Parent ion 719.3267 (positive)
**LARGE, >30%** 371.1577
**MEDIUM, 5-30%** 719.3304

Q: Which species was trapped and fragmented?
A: [2M+Na]+
Q: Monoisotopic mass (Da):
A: 348.1685
Q: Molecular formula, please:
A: C18H24N2O5
Q: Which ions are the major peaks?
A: 371.1577 C18H24N2NaO5+
Q: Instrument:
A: Bruker timsTOF Pro 2
Q: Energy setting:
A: 20 eV
Q: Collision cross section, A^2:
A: 269.4
